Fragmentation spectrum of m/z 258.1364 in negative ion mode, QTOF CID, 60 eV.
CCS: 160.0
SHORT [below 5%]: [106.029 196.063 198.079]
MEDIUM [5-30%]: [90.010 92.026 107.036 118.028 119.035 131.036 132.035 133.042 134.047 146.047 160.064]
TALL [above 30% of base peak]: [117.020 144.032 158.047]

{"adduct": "[M-H]-", "formula": "C13H17N5O", "smiles": "c1nc(N2CCOCC3(CCC3)C2)c2[nH]cnc2n1", "name": "9-(7H-purin-6-yl)-6-oxa-9-azaspiro[3.6]decane"}
